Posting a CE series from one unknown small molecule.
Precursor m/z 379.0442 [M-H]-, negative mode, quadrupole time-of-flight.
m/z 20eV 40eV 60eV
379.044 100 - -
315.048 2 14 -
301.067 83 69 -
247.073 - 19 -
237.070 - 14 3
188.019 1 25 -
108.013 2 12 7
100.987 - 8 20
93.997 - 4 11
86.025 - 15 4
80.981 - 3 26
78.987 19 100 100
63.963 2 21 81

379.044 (C13H16FN2O6S2-) dominates at low energy and 78.987 (CH3O2S-) at high energy.
What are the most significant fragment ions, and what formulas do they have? 315.048 C12H15N2O4S2-; 301.067 C12H14FN2O4S-; 237.070 C11H13N2O2S-; 188.019 C7H7FNO2S-; 108.013 C2H6NO2S-; 100.987 C4H2FS-; 93.997 CH4NO2S-; 86.025 C3H4NO2-. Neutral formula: C13H17FN2O6S2. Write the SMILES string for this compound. CS(=O)(=O)N(CC(=O)O)CC1CN(C(=O)c2ccc(F)s2)CCO1.
